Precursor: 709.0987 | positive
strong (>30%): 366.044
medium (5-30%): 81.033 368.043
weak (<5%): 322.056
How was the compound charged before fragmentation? [2M+Na]+. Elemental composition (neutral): C14H17NO5S2. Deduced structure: Cc1csc(C(=O)O)c1S(=O)(=O)N(Cc1ccco1)C(C)C. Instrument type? Bruker timsTOF Pro 2. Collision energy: stepped 20/40/60 eV. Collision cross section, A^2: 244.9.
